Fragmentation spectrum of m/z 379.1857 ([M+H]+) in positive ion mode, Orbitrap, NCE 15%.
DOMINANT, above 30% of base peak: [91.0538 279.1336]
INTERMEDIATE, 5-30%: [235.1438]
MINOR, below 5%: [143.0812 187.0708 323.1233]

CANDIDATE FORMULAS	C19H26N2O6 (-1.8 ppm), C15H22F4N6O (-1.8 ppm), C10H28F2N8OS2 (-3.0 ppm), C20H30N2OS2 (-4.1 ppm), C14H29F3N2O4S (-4.2 ppm); 40 CHNOPSFCl formulas within 5 ppm
FORMULA	C19H26N2O6
SMILES	COC(=O)C1CC(NC(=O)OC(C)(C)C)CN1C(=O)OCc1ccccc1
